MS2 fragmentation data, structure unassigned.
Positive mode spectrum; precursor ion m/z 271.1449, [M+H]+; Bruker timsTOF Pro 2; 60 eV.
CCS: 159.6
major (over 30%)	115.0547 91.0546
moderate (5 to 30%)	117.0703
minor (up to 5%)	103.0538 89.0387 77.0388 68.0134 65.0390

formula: C16H18N2O2
smiles: c1ccc(C2(c3nc(CC4CCCO4)no3)CC2)cc1
